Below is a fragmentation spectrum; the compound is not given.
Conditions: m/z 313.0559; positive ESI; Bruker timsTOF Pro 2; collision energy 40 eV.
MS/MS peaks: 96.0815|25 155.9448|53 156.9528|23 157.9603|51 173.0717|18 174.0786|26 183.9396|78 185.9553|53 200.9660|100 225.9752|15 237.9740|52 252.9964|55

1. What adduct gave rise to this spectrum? [M+H]+
2. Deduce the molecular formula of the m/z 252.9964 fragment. C10H10BrN2O+
3. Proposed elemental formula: C13H17BrN2O2
4. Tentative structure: COC1(C(C)NC(=O)c2cncc(Br)c2)CCC1
